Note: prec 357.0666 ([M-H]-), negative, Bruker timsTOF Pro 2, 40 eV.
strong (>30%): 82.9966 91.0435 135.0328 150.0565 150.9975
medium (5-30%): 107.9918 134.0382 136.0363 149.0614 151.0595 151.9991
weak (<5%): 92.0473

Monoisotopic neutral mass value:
358.0736
State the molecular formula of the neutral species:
C16H14N4O4S
Identify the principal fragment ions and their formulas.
150.9975 C6H3N2OS-, 150.0565 C8H8NO2-, 91.0435 C6H5N-, 82.9966 C4H3S-
Rings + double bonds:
12
Annotated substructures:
ester, methoxy, urea, benzene ring, thiophene
What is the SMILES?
COC(=O)c1ccc(NC(=O)NCc2noc(-c3cccs3)n2)cc1
